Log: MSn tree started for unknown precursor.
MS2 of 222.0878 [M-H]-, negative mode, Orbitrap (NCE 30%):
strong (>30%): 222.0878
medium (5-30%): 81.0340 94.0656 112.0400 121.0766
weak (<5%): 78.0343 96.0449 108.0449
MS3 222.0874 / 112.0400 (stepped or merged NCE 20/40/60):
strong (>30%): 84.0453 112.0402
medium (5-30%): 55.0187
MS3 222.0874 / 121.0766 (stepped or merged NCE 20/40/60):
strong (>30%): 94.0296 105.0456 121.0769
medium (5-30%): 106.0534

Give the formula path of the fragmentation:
C10H12N3O3-, minus C5H6N2O gives C5H6NO2-
C10H12N3O3-, minus C3H3NO3 gives C7H9N2-
Formula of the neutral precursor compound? C10H13N3O3
Assigned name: 1-methyl-2-(1-methyl-1H-pyrazol-4-yl)-5-oxopyrrolidine-3-carboxylic acid
Molecular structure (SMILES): CN1C(=O)CC(C(=O)O)C1c1cnn(C)c1
